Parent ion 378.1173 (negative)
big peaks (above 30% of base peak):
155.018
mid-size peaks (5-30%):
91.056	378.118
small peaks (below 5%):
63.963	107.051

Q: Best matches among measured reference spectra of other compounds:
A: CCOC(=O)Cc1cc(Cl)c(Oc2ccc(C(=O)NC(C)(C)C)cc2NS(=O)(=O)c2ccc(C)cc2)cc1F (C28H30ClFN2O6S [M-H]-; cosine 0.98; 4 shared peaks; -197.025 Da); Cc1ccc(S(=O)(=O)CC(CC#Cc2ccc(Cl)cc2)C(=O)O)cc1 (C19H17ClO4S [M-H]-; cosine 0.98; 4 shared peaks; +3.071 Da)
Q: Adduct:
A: [M-H]-
Q: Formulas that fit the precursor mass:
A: C11H26FN3O6S2 (-0.3 ppm), C22H21NO3S (+1.0 ppm), C13H28F2NO3PS2 (+7.8 ppm), C15H22FNO9 (-8.7 ppm), C11H18F5N5O4 (-8.8 ppm); 117 CHNOPSFCl formulas within 10 ppm
Q: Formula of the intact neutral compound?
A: C22H21NO3S
Q: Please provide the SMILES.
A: Cc1ccc(S(=O)(=O)CCC(=O)Nc2ccccc2-c2ccccc2)cc1
Q: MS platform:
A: Bruker timsTOF Pro 2
Q: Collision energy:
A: stepped 20/40/60 eV
Q: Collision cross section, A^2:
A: 182.5
